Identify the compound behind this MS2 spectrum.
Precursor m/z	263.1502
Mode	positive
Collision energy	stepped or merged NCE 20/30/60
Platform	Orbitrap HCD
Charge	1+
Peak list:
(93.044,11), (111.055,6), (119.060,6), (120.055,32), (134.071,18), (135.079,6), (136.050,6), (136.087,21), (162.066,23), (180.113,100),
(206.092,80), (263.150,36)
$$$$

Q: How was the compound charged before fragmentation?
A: [M+H]+
Q: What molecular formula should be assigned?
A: C13H18N4O2
Q: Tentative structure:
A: O=C(Nc1cccnc1N1CCOCC1)NC1CC1
